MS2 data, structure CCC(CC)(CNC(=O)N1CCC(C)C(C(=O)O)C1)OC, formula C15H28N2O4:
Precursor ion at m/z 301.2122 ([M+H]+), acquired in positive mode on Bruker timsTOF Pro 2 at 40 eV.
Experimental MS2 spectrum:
mz | 69.070 | 70.066 | 81.070 | 98.097 | 100.113 | 108.082 | 126.092 | 142.087 | 144.102 | 169.098
rel_int | 0.021 | 0.020 | 0.037 | 1.000 | 0.061 | 0.021 | 0.430 | 0.423 | 0.180 | 0.029
CCS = 169.2
